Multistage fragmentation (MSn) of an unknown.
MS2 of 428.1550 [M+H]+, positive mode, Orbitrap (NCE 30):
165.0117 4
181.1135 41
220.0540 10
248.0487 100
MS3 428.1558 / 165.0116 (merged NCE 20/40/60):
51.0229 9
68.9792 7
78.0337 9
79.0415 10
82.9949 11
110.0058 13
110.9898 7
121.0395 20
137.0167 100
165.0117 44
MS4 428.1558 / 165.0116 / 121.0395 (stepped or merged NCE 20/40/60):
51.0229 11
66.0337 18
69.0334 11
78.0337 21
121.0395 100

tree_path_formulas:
C21H23FN5O2S+, minus C14H18FN3O gives C7H5N2OS+, minus CS gives C6H5N2O+
FORMULA	C21H22FN5O2S
SMILES	CCc1nc2sc(C(c3ccco3)N3CCN(c4ccccc4F)CC3)c(O)n2n1
